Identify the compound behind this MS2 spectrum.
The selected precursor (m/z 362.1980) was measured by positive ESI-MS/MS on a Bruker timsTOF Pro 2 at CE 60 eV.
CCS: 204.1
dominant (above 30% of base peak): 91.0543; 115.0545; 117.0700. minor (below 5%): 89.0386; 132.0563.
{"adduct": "[M+H]+", "formula": "C21H23N5O", "smiles": "Cc1[nH]nc2ncc(C(=O)N3CCN(CC=Cc4ccccc4)CC3)cc12", "name": "1-{3-methyl-2H-pyrazolo[3,4-b]pyridine-5-carbonyl}-4-(3-phenylprop-2-en-1-yl)piperazine"}
